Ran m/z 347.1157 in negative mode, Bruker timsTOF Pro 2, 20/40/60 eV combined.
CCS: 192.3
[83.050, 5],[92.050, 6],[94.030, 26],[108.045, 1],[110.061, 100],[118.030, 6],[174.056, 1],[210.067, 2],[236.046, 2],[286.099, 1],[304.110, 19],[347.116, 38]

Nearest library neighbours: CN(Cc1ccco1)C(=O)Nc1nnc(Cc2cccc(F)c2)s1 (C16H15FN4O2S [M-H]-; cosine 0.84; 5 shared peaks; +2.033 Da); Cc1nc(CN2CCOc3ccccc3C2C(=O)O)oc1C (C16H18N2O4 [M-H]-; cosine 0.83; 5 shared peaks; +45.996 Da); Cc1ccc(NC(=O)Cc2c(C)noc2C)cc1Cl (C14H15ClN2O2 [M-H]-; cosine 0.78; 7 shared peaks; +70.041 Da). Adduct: [M-H]-. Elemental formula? C19H16N4O3. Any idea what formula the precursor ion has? C19H15N4O3-. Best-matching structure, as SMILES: C(c1ccco1)N(C)C(=O)Nc1ccc(Oc2cccc(C#N)c2)nc1. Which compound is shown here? 1-[6-(3-cyanophenoxy)pyridin-3-yl]-3-[(furan-2-yl)methyl]-3-methylurea.
